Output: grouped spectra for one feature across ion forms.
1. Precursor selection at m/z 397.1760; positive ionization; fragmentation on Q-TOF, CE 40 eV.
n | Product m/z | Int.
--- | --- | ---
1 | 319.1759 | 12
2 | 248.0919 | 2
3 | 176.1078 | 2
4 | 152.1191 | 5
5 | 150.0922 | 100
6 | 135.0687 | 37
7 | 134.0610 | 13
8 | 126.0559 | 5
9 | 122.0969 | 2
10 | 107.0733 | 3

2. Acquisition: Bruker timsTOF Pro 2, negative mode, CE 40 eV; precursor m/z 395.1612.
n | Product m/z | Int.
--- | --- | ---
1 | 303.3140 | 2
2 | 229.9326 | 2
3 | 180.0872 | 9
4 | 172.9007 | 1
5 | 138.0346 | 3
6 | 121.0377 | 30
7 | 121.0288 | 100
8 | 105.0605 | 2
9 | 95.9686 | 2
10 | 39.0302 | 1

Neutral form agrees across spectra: 396.1687 from 397.1760 as [M+H]+; 396.1685 from 395.1612 as [M-H]-.
Formula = C22H24N2O5
Fragments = from the [M-H]- precursor, 121.0288 C7H5O2-
Smiles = O=C(C1CC(=O)N(c2cc(C)ccc2OC)C1)N1CCOc2cc(O)ccc2C1
